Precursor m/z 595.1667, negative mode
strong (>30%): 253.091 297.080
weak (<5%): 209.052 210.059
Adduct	[2M-H]-
Formula	C15H11FN4O2
Groups	carboxylic acid, benzene ring, pyridine, aryl fluoride
Smiles	c1(F)ccc2c(C(=O)O)cc(C=Cc3cnnn3C)nc2c1
Instrument	Bruker timsTOF Pro 2
Collision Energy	20/40/60 eV combined
Ccs	230.5
